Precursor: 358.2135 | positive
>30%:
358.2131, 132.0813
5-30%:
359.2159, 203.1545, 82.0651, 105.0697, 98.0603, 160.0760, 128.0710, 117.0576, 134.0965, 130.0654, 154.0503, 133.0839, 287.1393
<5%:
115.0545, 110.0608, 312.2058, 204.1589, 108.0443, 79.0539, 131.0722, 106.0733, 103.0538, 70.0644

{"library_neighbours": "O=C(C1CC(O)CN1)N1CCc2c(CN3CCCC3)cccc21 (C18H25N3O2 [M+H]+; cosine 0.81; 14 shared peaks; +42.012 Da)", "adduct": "[M+H]+", "neutral_mass": "357.2052", "candidate_formulas": "C20H27N3O3 (+2.7 ppm), C15H28ClN7O (+5.1 ppm), C15H25F2N7O (-7.4 ppm); 41 CHNOPSFCl formulas within 10 ppm", "formula": "C20H27N3O3", "smiles": "O=C(O)C1CCC(C(=O)N2CCc3c(CN4CCCC4)cccc32)CN1", "instrument": "Bruker timsTOF Pro 2", "collision_energy": "stepped 20/40/60 eV", "ccs": "195.4"}
